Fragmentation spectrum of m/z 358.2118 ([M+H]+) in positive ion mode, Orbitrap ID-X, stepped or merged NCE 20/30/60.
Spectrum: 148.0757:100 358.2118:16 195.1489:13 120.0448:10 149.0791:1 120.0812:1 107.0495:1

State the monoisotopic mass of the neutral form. 357.2052. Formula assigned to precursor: C20H28N3O3+. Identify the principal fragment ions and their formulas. 195.1489 C11H19N2O+; 148.0757 C9H10NO+; 120.0448 C7H6NO+. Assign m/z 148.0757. C9H10NO+. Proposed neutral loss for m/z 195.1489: C9H9NO2. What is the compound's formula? C20H27N3O3. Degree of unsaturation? 9. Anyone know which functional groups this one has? amide; aniline nitrogen; benzene ring; piperidine; pyrrolidine. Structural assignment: C1CCN(C(=O)C2CCN(C(=O)CN3CCOc4ccccc43)CC2)C1.
